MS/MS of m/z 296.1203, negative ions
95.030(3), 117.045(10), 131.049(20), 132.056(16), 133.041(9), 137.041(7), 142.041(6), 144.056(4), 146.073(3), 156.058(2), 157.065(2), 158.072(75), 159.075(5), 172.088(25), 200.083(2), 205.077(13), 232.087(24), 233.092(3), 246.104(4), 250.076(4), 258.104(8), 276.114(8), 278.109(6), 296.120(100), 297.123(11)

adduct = [M-H]-
formula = C17H16FN3O
groups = benzene ring; morpholine; imidazole; aryl fluoride
smiles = Fc1ccccc1C1CN(c2nc3ccccc3[nH]2)CCO1
instrument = Bruker timsTOF Pro 2
collision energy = 20/40/60 eV combined
ccs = 184.7
